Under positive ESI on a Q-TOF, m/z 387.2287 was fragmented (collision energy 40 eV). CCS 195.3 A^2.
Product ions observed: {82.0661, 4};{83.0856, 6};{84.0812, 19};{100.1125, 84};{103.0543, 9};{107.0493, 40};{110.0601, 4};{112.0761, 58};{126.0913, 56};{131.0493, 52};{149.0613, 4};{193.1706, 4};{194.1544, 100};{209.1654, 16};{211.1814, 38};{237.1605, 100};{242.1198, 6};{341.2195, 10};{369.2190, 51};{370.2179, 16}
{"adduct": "[M+H]+", "formula": "C22H30N2O4", "precursor_ion": "C22H31N2O4+", "fragments": "237.1605 C13H21N2O2+, 194.1544 C12H20NO+, 100.1125 C6H14N+", "smiles": "C(=O)(O)C(CC(=O)N1CCC(C(=O)N2CCCC(C)C2)CC1)c1ccccc1"}
